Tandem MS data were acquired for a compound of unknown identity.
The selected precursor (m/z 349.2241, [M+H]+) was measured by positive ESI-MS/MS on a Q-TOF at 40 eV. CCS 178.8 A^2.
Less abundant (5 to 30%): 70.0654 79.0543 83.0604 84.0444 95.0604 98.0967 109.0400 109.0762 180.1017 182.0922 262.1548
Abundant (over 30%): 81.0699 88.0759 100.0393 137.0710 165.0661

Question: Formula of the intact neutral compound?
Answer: C18H28N4O3
Question: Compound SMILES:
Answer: c1(CCC(=O)NCC2(N3CCOCC3)CCCC2)nc(C2CC2)no1
